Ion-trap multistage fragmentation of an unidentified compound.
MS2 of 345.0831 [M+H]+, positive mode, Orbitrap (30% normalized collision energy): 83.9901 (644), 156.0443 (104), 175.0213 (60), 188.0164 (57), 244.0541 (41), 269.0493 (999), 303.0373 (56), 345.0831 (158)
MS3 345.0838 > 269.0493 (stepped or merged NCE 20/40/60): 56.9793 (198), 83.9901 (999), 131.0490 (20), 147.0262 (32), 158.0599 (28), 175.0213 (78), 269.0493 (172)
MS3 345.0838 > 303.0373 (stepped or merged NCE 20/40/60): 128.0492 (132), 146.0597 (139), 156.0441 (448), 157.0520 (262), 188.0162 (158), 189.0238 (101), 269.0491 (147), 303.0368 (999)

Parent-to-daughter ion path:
C16H17N4OS2+ -(C3H8S)-> C13H9N4OS+
C16H17N4OS2+ -(C3H6)-> C13H11N4OS2+
{"formula": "C16H16N4OS2", "smiles": "Cc1c(-c2nn3c(CSC(C)C)nnc3s2)oc2ccccc12"}
